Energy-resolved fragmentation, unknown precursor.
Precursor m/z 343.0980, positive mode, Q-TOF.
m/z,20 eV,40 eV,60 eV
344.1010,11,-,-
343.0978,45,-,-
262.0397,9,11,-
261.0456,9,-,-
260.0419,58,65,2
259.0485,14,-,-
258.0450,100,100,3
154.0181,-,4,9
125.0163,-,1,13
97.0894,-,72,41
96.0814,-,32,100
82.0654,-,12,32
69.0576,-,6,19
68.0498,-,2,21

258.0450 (C12H14Cl2NO+) dominates at low energy and 96.0814 (C6H10N+) at high energy.
Adduct	[M+H]+
Fragments	258.0450 C12H14Cl2NO+; 125.0163 C7H6Cl+; 97.0894 C6H11N+; 96.0814 C6H10N+; 82.0654 C5H8N+; 69.0576 C4H7N+; 68.0498 C4H6N+
Formula	C16H20Cl2N2O2
Smiles	O=C(NC1CC1)C1CCCN1CCOc1cc(Cl)ccc1Cl
